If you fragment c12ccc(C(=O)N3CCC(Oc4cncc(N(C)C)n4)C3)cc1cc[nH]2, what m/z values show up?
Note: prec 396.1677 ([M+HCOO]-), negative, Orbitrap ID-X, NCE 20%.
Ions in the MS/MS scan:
strong (>30%): 350.162 [C19H20N5O2-]
medium (5-30%): 44.998 61.988
